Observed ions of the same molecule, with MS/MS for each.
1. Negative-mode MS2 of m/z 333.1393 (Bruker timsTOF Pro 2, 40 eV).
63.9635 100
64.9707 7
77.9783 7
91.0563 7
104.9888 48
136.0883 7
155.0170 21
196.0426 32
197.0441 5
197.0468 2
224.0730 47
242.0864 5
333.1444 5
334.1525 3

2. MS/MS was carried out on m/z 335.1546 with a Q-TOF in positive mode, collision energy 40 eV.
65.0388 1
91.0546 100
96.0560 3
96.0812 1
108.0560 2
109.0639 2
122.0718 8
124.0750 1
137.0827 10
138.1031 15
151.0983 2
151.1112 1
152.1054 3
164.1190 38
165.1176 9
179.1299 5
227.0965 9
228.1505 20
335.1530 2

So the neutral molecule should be 334.1466 from 333.1393 as [M-H]-; 334.1473 from 335.1546 as [M+H]+.
1. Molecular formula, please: C16H22N4O2S
2. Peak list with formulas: from the [M-H]- precursor, 196.0426 C9H10NO2S-; 155.0170 C7H7O2S-; 91.0563 C7H7-; 77.9783 CH2O2S-; 63.9635 O2S-
3. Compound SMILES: c1(C(C)NS(=O)(=O)Cc2ccccc2)nnc2n1CCCCC2
